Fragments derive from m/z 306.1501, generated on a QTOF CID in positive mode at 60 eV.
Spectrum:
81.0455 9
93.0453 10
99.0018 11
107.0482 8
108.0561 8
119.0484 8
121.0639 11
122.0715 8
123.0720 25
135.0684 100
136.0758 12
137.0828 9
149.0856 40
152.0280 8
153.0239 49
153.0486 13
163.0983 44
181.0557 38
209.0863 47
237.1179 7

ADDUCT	[M+H]+
CANDIDATE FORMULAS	C9H22ClF2N5O2 (-0.6 ppm), C13H19N7S (+1.8 ppm), C12H23F4NOS (-2.7 ppm), C12H23N3O4S (+6.2 ppm); 27 CHNOPSFCl formulas within 10 ppm
FORMULA	C13H19N7S
SMILES	c1cn(CCCNc2cc(N3CCSCC3)ncn2)nn1
